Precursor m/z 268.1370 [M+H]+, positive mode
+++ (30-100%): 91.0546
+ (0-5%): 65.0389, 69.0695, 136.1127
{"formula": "C14H21NO2S", "fragments": "91.0546 C7H7+; 69.0695 C5H9+", "smiles": "O=S(=O)(CCC1CC1)NCCCc1ccccc1", "name": "2-cyclopropyl-N-(3-phenylpropyl)ethane-1-sulfonamide", "instrument": "Bruker timsTOF Pro 2", "collision_energy": "40 eV", "ccs": "154.0"}
